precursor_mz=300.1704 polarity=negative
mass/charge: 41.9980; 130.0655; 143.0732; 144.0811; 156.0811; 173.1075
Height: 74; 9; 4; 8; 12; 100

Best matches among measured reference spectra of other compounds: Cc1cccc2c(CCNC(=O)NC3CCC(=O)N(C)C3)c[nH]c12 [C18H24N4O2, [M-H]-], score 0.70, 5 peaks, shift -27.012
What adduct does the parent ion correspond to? [M-H]-
Assigned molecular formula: C17H23N3O2
Major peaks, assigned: 173.1075 C11H13N2-, 156.0811 C11H10N-, 41.9980 CNO-
Top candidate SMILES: Cc1cccc2[nH]cc(CCNC(=O)NC3CCOCC3)c12
Instrument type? Orbitrap ID-X
Collision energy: NCE 60%
